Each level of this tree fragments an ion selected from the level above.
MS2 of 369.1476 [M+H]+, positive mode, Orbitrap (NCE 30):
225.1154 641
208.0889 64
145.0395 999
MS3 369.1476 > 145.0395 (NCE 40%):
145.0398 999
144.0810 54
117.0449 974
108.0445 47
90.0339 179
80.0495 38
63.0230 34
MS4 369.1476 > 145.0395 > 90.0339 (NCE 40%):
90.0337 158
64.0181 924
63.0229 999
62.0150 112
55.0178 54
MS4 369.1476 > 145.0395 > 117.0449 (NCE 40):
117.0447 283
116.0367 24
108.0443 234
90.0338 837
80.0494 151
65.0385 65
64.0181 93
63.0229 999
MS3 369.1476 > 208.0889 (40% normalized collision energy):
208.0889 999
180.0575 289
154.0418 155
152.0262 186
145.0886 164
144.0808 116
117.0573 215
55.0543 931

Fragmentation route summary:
C20H22ClN4O+ -(C12H17ClN2)-> C8H5N2O+ -(C2HNO)-> C6H4N+
C20H22ClN4O+ -(C12H17ClN2)-> C8H5N2O+ -(CO)-> C7H5N2+
C20H22ClN4O+ -(C8H7N3O)-> C12H15ClN+
Question: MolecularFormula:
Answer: C20H21ClN4O
Question: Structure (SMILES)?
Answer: Clc1ccc(C)c(N2CCC(CNC(=O)c3c[nH]c4ncccc34)C2)c1
